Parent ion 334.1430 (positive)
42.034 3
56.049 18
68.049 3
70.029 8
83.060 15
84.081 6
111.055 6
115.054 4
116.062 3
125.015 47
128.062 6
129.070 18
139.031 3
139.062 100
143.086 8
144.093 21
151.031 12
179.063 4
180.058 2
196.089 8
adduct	[M+H]+
formula	C16H20ClN5O
fragments	144.093 C11H12+; 139.062 C5H7N4O+; 129.070 C10H9+; 125.015 C7H6Cl+; 56.049 C3H6N+
diagnostic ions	125.015 = chlorobenzyl, 84.081 = tetrahydropyridinium (piperidine type)
name	4-(4-chlorophenyl)-N-(1,5-dimethyl-1H-1,2,3-triazol-4-yl)piperidine-1-carboxamide
smiles	Cc1c(NC(=O)N2CCC(c3ccc(Cl)cc3)CC2)nnn1C
instrument	Orbitrap ID-X
collision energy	NCE 60
